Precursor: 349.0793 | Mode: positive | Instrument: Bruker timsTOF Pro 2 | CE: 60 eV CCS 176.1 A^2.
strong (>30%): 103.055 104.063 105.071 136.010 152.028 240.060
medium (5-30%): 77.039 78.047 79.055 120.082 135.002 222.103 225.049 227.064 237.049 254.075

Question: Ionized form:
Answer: [M+H]+
Question: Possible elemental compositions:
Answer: C15H16N4O2S2 (+1.6 ppm), C14H21ClN2O2S2 (-3.7 ppm), C17H14F2N2O2S (-6.8 ppm), C18H18FO2PS (-8.3 ppm); 119 CHNOPSFCl formulas within 10 ppm
Question: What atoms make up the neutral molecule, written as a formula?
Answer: C15H16N4O2S2
Question: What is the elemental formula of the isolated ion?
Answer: C15H17N4O2S2+
Question: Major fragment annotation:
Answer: 240.060 C13H10N3S+; 152.028 C6H6N3S+; 136.010 C6H4N2S+; 135.002 C6H3N2S+; 105.071 C8H9+; 104.063 C8H8+; 103.055 C8H7+; 78.047 C6H6+
Question: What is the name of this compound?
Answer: N-methyl-1-{2-[({thieno[3,2-d]pyrimidin-4-yl}amino)methyl]phenyl}methanesulfonamide
Question: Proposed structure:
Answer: CNS(=O)(=O)Cc1ccccc1CNc1ncnc2ccsc12
